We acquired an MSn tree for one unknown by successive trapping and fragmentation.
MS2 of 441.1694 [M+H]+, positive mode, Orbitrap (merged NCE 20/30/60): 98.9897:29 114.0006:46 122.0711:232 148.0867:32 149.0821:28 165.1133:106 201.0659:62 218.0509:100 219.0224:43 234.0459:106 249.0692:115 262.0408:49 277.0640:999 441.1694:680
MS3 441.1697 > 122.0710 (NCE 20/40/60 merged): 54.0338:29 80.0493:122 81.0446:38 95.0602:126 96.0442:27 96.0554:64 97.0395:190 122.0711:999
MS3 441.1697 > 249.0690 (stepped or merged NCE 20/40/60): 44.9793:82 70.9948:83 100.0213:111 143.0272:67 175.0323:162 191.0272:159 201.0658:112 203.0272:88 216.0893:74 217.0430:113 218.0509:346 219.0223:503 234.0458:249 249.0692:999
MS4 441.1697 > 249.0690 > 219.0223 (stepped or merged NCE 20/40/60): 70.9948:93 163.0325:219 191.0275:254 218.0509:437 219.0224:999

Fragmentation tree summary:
C21H25N6O3S+ -(C15H17N3O3S)-> C6H8N3+
C21H25N6O3S+ -(C9H12N4O)-> C12H13N2O2S+ -(C2H6)-> C10H7N2O2S+
{"formula": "C21H24N6O3S", "smiles": "COc1ccc(OC)c(Nc2nc(CC(=O)N3CCN(c4ncccn4)CC3)cs2)c1"}
